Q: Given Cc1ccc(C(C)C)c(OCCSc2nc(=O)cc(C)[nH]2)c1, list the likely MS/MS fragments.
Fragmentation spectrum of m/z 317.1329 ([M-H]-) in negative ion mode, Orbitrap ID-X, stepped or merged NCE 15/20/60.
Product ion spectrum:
57.9751 9
58.9956 7 C2H3S-
109.0402 5 C5H5N2O-
141.0121 15 C5H5N2OS-
149.0964 82 C10H13O-
167.0274 100 C7H7N2OS-
